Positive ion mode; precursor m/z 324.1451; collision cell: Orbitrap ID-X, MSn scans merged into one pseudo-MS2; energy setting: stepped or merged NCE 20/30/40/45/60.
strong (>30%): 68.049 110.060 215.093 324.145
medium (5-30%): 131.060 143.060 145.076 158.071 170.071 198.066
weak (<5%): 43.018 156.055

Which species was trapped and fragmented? [M+H]+. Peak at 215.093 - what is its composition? C11H11N4O+. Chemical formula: C17H17N5O2. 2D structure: n1oc(C)c(CN2CC(O)=C(c3nc4ccccc4[nH]3)C2=N)c1C.
